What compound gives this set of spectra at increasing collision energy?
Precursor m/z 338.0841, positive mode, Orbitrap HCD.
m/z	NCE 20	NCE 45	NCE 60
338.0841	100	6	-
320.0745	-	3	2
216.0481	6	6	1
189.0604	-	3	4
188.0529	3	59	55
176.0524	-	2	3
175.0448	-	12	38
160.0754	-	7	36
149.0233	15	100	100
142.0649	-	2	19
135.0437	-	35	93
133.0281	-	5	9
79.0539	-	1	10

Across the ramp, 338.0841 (C19H16NO3S+) is the base peak at the low end and 149.0233 (C8H5O3+) at the high end.
Q: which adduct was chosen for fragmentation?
[M+H]+
Formula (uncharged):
C19H15NO3S
Elucidated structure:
Cc1cc(SCC(=O)c2ccc3c(c2)OCO3)nc2ccccc12
